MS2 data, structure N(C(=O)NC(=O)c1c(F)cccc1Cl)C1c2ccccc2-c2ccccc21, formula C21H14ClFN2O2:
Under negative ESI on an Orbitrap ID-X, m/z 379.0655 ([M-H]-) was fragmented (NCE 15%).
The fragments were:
>30%	206.0600,359.0569,41.9981 [CNO-],316.0515,379.0640 [C21H13ClFN2O2-]
